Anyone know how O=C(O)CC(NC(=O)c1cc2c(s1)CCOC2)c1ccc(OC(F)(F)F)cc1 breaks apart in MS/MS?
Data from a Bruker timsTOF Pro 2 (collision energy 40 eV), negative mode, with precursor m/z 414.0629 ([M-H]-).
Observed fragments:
84.9904/0.929,109.0114/0.443,139.0222/1.000,173.0389/0.271,175.0363/0.030,182.0291/0.756,187.0375/0.208,220.0777/0.028,231.0281/0.619,284.0741/0.040,370.0755/0.032,414.0639/0.221
